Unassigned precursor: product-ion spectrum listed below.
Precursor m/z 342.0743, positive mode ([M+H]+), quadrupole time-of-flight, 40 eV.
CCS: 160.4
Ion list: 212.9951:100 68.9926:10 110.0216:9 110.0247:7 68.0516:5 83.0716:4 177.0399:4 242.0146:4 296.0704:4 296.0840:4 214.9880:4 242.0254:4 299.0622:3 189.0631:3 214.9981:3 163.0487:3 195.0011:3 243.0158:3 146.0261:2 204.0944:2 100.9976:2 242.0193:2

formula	C11H14F3N3O4S
name	1-{[1-methyl-5-(trifluoromethyl)-1H-pyrazol-4-yl]sulfonyl}piperidine-3-carboxylic acid
smiles	Cn1ncc(S(=O)(=O)N2CCCC(C(=O)O)C2)c1C(F)(F)F
